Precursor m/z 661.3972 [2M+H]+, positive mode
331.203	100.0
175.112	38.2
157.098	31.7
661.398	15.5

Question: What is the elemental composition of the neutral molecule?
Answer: C19H26N2O3
Question: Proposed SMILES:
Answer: c1cc(OC)ccc1C1(NC(=O)CC2CCCC(=O)N2)CCCC1
Question: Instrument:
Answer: Bruker timsTOF Pro 2
Question: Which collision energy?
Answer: 20 eV
Question: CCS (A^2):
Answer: 244.4
